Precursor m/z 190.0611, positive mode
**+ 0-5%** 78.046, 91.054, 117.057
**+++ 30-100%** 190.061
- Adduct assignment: [M+H]+
- What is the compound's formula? C9H7N3O2
- What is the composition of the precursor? C9H8N3O2+
- Which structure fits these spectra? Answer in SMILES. O=C(O)c1ccc(-n2ccnn2)cc1
- Instrument: Orbitrap ID-X
- Energy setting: NCE 20%
